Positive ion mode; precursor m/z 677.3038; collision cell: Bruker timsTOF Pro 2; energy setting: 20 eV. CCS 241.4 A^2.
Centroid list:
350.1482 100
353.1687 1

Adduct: [2M+Na]+
Formula: C18H21N3O3
